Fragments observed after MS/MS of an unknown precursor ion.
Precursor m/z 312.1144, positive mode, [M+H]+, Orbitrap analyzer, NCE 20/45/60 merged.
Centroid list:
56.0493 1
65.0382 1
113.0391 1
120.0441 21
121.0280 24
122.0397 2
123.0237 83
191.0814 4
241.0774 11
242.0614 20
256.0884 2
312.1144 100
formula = C17H14FN3O2
groups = amide, benzene ring, aryl fluoride
smiles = CCc1nnc(-c2ccc(NC(=O)c3ccc(F)cc3)cc2)o1
